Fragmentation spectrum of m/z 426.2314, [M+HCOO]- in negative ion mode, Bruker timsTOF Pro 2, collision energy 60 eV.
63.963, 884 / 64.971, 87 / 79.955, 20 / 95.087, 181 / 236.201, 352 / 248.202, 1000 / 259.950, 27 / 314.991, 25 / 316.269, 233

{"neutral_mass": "381.2338", "formula": "C21H35NO3S", "fragments": "248.202 C16H26NO-, 236.201 C15H26NO-, 63.963 O2S-", "smiles": "N(CC1(C2CCCCC2)CCCCC1)C(=O)C1CC12CCS(=O)(=O)CC2"}
